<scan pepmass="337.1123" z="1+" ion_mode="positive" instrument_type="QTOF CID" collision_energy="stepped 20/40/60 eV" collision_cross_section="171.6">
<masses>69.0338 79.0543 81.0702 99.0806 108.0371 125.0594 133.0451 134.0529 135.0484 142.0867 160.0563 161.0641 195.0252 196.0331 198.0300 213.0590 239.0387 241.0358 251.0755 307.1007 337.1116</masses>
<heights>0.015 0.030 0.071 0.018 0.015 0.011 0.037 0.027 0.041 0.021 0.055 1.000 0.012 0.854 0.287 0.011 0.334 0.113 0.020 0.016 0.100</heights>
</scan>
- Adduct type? [M+H]+
- Assigned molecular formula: C17H18ClFN2O2
- Resolved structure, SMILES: C=CC1OCCC1C(=O)NCCc1c[nH]c2cc(F)c(Cl)cc12
